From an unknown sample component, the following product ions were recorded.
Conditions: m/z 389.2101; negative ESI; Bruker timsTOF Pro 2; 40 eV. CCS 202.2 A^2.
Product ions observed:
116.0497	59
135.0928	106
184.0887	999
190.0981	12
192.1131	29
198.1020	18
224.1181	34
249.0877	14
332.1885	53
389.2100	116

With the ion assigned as [M-H]-, the free molecule has mass 389.2101 + 1.0073 = 390.2174.
Within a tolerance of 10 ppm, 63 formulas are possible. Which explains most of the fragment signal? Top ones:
C22H26N6O +1.5 ppm, 100%
C19H27FN6O2 -1.5 ppm, 99%
C20H31N4O2P -2.8 ppm, 99%
C21H31ClN4O -3.2 ppm, 99%
C21H30N2O5 +4.9 ppm, 100%
Fragments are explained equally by C22H26N6O and C21H30N2O5; identified formula C22H26N6O (+1.5 ppm, RDBE 13).
With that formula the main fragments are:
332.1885 C20H22N5-, loss of C2H3NO
224.1181 C14H14N3-, loss of C8H11N3O
184.0887 C11H10N3-, loss of C11H15N3O
135.0928 C8H11N2-, loss of C14H14N4O
116.0497 C8H6N-, loss of C14H19N5O
Portions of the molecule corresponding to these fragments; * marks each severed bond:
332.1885 *CC(CNc1ccnc(Cc2ccccc2)n1)C(*)c1cnn(C)c1C
224.1181 *CC(*)CNc1ccnc(Cc2ccccc2)n1
184.0887 *Nc1ccnc(Cc2ccccc2)n1
Confirmed: c1cccc(Cc2nccc(NCC3CC(=O)N(C)C3c3cnn(C)c3C)n2)c1 (C22H26N6O).
